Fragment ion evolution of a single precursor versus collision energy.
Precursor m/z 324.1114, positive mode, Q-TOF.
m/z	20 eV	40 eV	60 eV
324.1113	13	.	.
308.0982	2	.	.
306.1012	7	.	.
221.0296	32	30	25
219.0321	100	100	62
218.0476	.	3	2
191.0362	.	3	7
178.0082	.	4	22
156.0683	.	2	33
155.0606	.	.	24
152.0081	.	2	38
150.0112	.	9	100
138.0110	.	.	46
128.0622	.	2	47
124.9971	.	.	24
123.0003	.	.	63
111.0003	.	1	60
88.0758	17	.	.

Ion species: [M+H]+. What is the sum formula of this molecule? C15H18ClN3O3. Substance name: 1-(4-chlorophenyl)-N-(1,3-dihydroxy-2-methylpropan-2-yl)-3-methyl-1H-pyrazole-4-carboxamide. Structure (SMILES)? Cc1nn(-c2ccc(Cl)cc2)cc1C(=O)NC(C)(CO)CO.
